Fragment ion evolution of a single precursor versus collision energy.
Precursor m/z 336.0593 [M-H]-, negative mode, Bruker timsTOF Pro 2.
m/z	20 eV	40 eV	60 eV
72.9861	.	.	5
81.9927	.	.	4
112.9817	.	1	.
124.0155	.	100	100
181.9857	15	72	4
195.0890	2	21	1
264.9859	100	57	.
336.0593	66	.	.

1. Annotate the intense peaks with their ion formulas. 264.9859 C9H5N4O2S2-; 181.9857 C6H4N3S2-
2. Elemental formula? C13H15N5O2S2
3. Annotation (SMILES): O=C(CNC(=O)N1CCCC1)Nc1nnc(-c2ccsc2)s1
